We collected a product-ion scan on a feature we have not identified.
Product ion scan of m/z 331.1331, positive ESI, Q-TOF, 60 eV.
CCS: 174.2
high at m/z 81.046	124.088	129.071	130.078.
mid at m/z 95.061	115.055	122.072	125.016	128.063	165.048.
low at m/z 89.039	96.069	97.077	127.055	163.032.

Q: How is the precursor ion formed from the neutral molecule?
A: [M+H]+
Q: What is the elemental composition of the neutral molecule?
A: C17H19ClN4O
Q: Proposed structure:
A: O=C(NC1CCCc2ccc(Cl)cc21)N1CCn2cncc2C1
